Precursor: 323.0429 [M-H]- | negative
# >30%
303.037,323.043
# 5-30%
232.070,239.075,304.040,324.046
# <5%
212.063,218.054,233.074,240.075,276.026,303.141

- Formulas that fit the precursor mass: C10H11F3N4O3S (-0.7 ppm), C15H14ClFN2OS (+0.7 ppm), C13H10F2N4O2S (+2.8 ppm), C10H17ClN4O2S2 (+6.3 ppm); 98 CHNOPSFCl formulas within 10 ppm
- Molecular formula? C13H10F2N4O2S
- Fragment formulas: 303.037 C13H8FN4O2S-, 276.026 C12H7FN3O2S-
- Neutral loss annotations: FH (hydrogen fluoride) to 303.037
- What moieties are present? sulfonamide; benzene ring; pyridine; aryl fluoride
- Structural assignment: Cc1cc(F)c(S(=O)(=O)Nc2ccc3nncn3c2)cc1F
- Instrument: Bruker timsTOF Pro 2
- CE: 20 eV
- CCS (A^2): 167.9
